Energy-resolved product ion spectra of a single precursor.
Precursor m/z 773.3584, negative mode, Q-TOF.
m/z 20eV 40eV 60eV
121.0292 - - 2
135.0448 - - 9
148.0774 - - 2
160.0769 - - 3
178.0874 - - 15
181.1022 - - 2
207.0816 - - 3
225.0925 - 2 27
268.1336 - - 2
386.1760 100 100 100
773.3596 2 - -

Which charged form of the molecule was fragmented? [2M-H]-
What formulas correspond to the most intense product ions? 386.1760 C25H24NO3-; 178.0874 C10H12NO2-
Suggest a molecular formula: C25H25NO3
Identify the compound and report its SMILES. O=C(CC(c1ccccc1)c1ccccc1)N1CCOC(c2cccc(O)c2)C1
